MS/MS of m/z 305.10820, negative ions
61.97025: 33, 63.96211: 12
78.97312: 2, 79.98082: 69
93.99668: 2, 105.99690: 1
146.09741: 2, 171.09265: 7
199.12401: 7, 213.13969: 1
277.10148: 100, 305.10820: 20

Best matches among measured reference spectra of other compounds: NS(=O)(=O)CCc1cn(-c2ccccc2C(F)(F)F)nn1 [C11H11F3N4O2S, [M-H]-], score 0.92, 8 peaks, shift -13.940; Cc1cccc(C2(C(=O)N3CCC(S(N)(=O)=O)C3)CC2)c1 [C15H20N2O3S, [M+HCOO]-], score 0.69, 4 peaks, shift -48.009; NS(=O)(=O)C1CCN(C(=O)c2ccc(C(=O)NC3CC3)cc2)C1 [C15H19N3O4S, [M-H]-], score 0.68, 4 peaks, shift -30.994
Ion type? [M-H]-
Formula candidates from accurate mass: C14H15F5N2 (-0.2 ppm), C9H21F2N2O5P (-0.5 ppm), C22H14N2 (-0.7 ppm), C14H18N4O2S (+1.4 ppm); 21 CHNOPSFCl formulas within 5 ppm
Which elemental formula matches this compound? C14H18N4O2S
Translate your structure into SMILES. NS(=O)(=O)CCc1cn(-c2cccc3c2CCCC3)nn1
Instrument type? Orbitrap ID-X, MSn scans merged into one pseudo-MS2
CE: stepped or merged NCE 15/20/40/60
